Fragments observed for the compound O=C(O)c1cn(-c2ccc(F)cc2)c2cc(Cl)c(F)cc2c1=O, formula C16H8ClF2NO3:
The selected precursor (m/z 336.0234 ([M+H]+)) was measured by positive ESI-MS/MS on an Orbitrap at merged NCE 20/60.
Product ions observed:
[
227.0542:16 (C14H7F2N+);
235.0120:28;
239.0541:4 (C15H7F2N+);
255.0490:10 (C15H7F2NO+);
262.0229:4 (C14H7ClF2N+);
274.0231:6 (C15H7ClF2N+);
290.0181:16 (C15H7ClF2NO+);
318.0131:6 (C16H7ClF2NO2+);
336.0233:100 (C16H9ClF2NO3+)
]
